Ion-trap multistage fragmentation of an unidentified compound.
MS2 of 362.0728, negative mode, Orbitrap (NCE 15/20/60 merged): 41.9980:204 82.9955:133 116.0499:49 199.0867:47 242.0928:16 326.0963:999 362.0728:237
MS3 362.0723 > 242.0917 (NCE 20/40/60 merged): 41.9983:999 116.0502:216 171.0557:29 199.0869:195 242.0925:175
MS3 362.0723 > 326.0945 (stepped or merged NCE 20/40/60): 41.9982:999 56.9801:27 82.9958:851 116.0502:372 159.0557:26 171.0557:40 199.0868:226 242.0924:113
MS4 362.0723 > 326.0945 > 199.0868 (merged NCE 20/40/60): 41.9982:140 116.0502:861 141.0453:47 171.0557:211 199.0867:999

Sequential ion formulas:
C17H17ClN3O2S- -(C4H5ClS)-> C13H12N3O2-
C17H17ClN3O2S- -(ClH)-> C17H16N3O2S- -(C5H5NOS)-> C12H11N2O-
adduct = [M+Cl]-
formula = C17H17N3O2S
smiles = O=C(NCCCNC(=O)c1cccs1)c1cc2ccccc2[nH]1
